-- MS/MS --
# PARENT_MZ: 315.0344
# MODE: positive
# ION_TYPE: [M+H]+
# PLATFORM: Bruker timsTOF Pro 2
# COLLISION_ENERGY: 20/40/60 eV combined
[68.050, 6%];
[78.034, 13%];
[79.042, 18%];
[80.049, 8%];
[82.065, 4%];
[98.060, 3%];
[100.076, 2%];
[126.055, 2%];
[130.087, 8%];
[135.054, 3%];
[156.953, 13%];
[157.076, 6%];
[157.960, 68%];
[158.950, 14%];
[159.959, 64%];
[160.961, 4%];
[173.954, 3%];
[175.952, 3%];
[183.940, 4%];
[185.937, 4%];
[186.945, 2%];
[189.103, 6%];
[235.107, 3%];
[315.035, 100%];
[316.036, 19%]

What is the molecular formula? C12H15BrN2O3
Suggested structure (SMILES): COC1CC(CO)N(C(=O)c2ccncc2Br)C1
Compound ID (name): [(2S,4S)-1-(3-bromopyridine-4-carbonyl)-4-methoxypyrrolidin-2-yl]methanol
